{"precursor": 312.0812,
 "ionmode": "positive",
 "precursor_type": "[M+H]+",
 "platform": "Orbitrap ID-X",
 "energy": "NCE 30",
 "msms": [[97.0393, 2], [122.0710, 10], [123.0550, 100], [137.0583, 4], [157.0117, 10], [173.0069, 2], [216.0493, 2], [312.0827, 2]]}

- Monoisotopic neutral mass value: 311.0740
- Precursor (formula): C13H15FN3O3S+
- Fragmentation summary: 157.0117 C7H6FOS+; 137.0583 C6H7N3O+; 123.0550 C6H7N2O+; 122.0710 C6H8N3+
- Give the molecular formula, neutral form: C13H14FN3O3S
- Translate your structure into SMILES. Cc1cc(S(=O)(=O)NCCn2ncccc2=O)ccc1F
